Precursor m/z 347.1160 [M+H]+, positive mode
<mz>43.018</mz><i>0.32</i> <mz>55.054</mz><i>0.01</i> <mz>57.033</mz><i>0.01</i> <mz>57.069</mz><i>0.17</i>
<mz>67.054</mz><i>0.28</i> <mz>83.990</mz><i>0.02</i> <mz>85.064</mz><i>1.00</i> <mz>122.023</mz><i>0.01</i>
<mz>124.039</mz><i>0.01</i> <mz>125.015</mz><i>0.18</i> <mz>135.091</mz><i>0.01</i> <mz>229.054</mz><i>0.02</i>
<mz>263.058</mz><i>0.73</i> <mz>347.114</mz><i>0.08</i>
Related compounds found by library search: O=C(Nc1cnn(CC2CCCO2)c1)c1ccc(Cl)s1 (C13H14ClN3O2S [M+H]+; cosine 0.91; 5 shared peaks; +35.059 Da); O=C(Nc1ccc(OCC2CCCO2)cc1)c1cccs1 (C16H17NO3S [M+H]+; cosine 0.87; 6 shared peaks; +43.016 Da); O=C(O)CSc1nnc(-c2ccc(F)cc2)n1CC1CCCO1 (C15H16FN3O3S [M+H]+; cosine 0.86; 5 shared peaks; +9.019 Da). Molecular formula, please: C18H19ClN2O3. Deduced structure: O=C(NCc1ccc(Cl)cc1)c1ccc(OCC2CCCO2)nc1. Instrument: Orbitrap ID-X. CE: NCE 30%.
